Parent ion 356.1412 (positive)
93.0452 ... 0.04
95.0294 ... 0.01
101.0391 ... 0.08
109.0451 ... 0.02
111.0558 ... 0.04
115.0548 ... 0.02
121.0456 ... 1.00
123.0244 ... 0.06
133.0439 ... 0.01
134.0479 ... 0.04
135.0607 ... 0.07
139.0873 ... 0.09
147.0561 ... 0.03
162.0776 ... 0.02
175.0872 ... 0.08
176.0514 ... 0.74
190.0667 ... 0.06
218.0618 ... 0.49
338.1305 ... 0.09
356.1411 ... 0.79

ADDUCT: [M+H]+
CANDIDATE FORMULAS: C10H21N5O9 (0.0 ppm), C11H20ClF2N7O2 (+1.2 ppm), C19H18FN3O3 (+2.0 ppm), C12H23F2N5OS2 (+7.6 ppm), C13H23ClFN3O5 (+8.2 ppm); 72 CHNOPSFCl formulas within 10 ppm
FORMULA: C19H18FN3O3
FRAGMENTS: 338.1305 C19H17FN3O2+, 218.0618 C12H9FNO2+, 190.0667 C11H9FNO+, 176.0514 C10H7FNO+, 134.0479 C7H6N2O+, 111.0558 C5H7N2O+, 93.0452 C5H5N2+
SMILES: o1c(-c2ccc(F)cc2)cnc1CCC(=O)Nc1ccc(=O)n(CC)c1
NAME: N-(1-ethyl-6-oxo-1,6-dihydropyridin-3-yl)-3-[5-(4-fluorophenyl)-1,3-oxazol-2-yl]propanamide
INSTRUMENT: Bruker timsTOF Pro 2
COLLISION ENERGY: stepped 20/40/60 eV
CCS: 193.0
